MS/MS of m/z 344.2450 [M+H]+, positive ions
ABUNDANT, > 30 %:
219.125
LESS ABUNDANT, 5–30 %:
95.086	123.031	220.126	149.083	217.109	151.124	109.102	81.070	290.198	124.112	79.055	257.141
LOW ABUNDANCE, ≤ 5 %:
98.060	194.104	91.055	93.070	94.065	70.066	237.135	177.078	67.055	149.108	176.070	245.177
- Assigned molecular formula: C19H29N5O
- Can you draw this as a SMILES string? C=C(C)Cn1c(C(=O)N2CCCC2)nnc1N1CC2CCCCC2C1
- MS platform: Bruker timsTOF Pro 2
- Energy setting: 60 eV
- CCS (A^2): 186.8
